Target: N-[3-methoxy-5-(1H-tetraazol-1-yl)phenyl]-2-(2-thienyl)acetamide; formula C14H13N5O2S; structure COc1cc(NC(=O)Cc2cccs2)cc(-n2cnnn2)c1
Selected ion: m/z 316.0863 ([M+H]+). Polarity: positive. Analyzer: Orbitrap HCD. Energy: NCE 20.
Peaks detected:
Low abundance, ≤ 5 %: 122.071 / 167.093. Less abundant, 5–30 %: 99.026 [C5H7S+] / 162.066 / 165.066 / 190.061 / 218.038 / 288.082 / 316.087 [C14H14N5O2S+]. Abundant, > 30 %: 97.010 [C5H5S+] / 164.082.
